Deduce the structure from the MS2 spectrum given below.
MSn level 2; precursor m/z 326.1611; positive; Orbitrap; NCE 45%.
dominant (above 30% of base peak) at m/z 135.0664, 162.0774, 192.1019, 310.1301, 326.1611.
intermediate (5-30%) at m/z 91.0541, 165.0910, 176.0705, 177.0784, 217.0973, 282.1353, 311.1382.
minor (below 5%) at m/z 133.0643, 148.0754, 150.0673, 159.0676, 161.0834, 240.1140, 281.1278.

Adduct [M+H]+ -> M = 326.1611 - 1.0073 = 325.1538 Da
15 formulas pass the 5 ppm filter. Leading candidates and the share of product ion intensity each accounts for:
C17H19N5O2 -0.2 ppm, 100%
C12H20ClN9 +2.5 ppm, 97%
C14H20FN5O3 -3.7 ppm, 100%
Coverage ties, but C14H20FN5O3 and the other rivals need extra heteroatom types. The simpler C17H19N5O2 is right (-0.2 ppm; RDBE 11).
Fragment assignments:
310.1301 C16H16N5O2+, loss of CH4
192.1019 C11H14NO2+, loss of C6H6N4
177.0784 C10H11NO2+, loss of C7H9N4
176.0705 C10H10NO2+, loss of C7H10N4
162.0774 C7H8N5+, loss of C10H12O2
135.0664 C6H7N4+, loss of C11H13NO2
91.0541 C7H7+, loss of C10H13N5O2; benzyl/tropylium
All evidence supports C17H19N5O2 with the connectivity COc1cc2c(cc1OC)CN(c1ccc3nnc(C)n3n1)CC2.
